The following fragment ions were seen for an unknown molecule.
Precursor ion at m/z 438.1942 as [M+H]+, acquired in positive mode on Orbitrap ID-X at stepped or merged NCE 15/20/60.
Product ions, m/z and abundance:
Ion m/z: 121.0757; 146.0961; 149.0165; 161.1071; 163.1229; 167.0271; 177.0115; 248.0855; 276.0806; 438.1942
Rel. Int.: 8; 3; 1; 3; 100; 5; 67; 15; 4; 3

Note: [M+H]+ assumed; M = 438.1942 - 1.0073 = 437.1869 Da.
formula_candidates=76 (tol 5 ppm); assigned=C23H27N5O2S; error=-3.7 ppm; rdbe=13
Product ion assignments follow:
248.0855 C12H14N3OS+, loss of C11H14N2O
177.0115 C8H5N2OS+, loss of C15H23N3O
163.1229 C10H15N2+, loss of C13H13N3O2S
161.1071 C10H13N2+, loss of C13H15N3O2S
146.0961 C10H12N+, loss of C13H16N4O2S
121.0757 C7H9N2+, loss of C16H19N3O2S
Bond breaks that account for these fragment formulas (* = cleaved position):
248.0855 *C(CCC)NC(=O)c1cnc2snc(C)c2c1
177.0115 *C(=O)c1cnc2snc(C)c2c1
163.1229 *Nc1cccc(N2CCCC2)c1
161.1071 *Nc1cccc(N2CCCC2)c1
ID: CCCC(NC(=O)c1cnc2snc(C)c2c1)C(=O)Nc1cccc(N2CCCC2)c1  FORMULA: C23H27N5O2S
